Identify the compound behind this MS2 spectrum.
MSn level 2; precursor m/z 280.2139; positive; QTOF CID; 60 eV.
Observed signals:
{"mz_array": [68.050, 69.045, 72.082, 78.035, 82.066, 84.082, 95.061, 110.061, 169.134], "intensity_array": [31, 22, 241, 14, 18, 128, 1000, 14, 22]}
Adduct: [M+H]+
Precursor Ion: C14H26N5O+
Formula: C14H25N5O
Groups: tertiary amine; urea; pyrrolidine; pyrazole
Name: 3-{[ethyl(methyl)amino]methyl}-N-[1-(1H-pyrazol-4-yl)ethyl]pyrrolidine-1-carboxamide
Smiles: CCN(C)CC1CCN(C(=O)NC(C)c2cn[nH]c2)C1
